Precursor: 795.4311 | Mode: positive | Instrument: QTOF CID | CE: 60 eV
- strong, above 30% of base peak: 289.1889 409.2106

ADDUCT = [2M+Na]+
FORMULA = C22H30N2O4
RDBE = 9
SMILES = CC1(C)CN(C(=O)C2CCCN2C(=O)c2ccccc2O)CC2(CCCC2)O1
